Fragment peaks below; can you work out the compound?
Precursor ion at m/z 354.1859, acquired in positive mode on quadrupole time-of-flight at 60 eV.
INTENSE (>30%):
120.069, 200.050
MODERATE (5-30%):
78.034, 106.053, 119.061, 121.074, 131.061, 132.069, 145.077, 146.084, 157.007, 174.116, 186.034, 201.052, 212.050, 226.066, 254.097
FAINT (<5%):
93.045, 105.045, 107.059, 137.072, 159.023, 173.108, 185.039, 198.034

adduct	[M+H]+
formula	C17H27N3O3S
smiles	CCOCC1CCCN(c2ccc(S(=O)(=O)NCC3CC3)cn2)C1
